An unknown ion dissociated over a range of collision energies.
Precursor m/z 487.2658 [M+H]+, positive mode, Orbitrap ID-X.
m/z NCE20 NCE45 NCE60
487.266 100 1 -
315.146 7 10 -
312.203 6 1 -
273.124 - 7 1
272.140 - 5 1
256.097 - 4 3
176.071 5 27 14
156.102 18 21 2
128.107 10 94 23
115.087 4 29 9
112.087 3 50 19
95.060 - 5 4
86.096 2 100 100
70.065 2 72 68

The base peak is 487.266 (C24H35N6O5+) when the collision energy is low and 86.096 (C5H12N+) when it is high.
1. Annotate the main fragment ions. 315.146 C16H19N4O3+; 176.071 C10H10NO2+; 156.102 C8H14NO2+; 128.107 C7H14NO+; 112.087 C5H10N3+; 86.096 C5H12N+; 70.065 C4H8N+
2. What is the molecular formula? C24H34N6O5
3. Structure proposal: CC(=O)NC(CC(C)C)C(=O)NC(CCCN=C(N)N)C(=O)Nc1ccc2c(C)cc(=O)oc2c1
4. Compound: Ac-Leu-Arg-AMC
